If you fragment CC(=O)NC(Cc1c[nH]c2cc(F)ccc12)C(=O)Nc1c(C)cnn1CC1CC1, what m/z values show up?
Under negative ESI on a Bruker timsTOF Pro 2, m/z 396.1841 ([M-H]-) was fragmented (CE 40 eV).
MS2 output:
+++ > 30 %: 207.124 [C10H15N4O-]. ++ 5–30 %: 96.056 [C4H6N3-]	98.023	150.103 [C8H12N3-].
Collision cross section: 209.6
